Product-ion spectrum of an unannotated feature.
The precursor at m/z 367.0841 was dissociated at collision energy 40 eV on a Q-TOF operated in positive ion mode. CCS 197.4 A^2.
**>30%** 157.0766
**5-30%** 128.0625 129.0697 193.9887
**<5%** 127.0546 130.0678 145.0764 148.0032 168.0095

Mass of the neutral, [M+H]+ basis: 367.0841 - 1.0073 = 366.0768 Da
There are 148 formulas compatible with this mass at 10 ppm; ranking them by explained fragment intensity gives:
C10H13ClF2N8O3 +0.3 ppm, 100%
C18H11FN4O4 +1.1 ppm, 100%
C16H13F3N4OS +1.7 ppm, 100%
C15H12F2N4O5 -2.1 ppm, 100%
Coverage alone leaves C16H13F3N4OS and C18H11FN4O4 tied. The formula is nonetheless C16H13F3N4OS (+1.7 ppm, RDBE 11).
Here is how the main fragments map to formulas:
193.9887 C6H3F3NOS+, loss of C10H11N3
148.0032 C5H4F2NS+, loss of C11H10FN3O
145.0764 C9H9N2+, loss of C7H5F3N2OS
Compound: Cc1nc(C(F)(F)F)sc1C(=O)NCc1ccc(-c2ccn[nH]2)cc1; Formula: C16H13F3N4OS
